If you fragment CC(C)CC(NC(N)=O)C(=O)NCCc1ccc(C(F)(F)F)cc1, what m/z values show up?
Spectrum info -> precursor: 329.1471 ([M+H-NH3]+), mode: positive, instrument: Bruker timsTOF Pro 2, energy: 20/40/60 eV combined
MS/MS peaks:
153.0511:1.00 C9H7F2+
133.0453:0.60 C9H6F+
176.0518:0.28
173.0586:0.28
133.0483:0.12
173.0552:0.11
329.1485:0.10 C16H20F3N2O2+
150.0731:0.09
127.0354:0.05 C7H5F2+
261.1435:0.05
309.1394:0.04 C16H19F2N2O2+
91.0562:0.04
261.1364:0.04
127.0382:0.04
190.0889:0.04
177.0511:0.03
CCS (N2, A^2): 171.7
